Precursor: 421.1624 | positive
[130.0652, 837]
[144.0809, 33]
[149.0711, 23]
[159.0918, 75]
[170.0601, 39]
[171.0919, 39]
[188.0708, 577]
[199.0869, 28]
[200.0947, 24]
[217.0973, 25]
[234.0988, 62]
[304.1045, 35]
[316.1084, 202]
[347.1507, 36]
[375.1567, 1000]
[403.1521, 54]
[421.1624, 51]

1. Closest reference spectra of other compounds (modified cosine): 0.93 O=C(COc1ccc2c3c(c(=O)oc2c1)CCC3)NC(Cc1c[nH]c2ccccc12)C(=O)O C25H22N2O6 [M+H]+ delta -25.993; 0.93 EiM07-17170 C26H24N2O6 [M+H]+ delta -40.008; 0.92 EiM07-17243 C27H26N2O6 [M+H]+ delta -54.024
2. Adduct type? [M+H]+
3. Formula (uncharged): C21H20N6O4
4. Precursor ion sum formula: C21H21N6O4+
5. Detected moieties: carboxylic acid, amide, benzene ring, indole
6. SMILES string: Cn1nnc(-c2ccc(OCC(=O)NC(Cc3c[nH]c4ccccc34)C(=O)O)cc2)n1
7. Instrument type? Orbitrap ID-X
8. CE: NCE 20
